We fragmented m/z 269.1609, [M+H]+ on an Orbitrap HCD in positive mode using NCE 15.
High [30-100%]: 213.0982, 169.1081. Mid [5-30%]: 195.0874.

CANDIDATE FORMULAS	C12H20N4O3 (+0.3 ppm), C10H22F2N4S (+1.1 ppm), C7H21ClN8O (+3.5 ppm); 4 CHNOPSFCl formulas within 5 ppm
FORMULA	C12H20N4O3
FRAGMENTS	213.0982 C8H13N4O3+, 195.0874 C8H11N4O2+, 169.1081 C7H13N4O+
GROUPS	carbamate; piperidine
SMILES	CC(C)(C)OC(=O)N1CCCC(c2n[nH]c(=O)[nH]2)C1
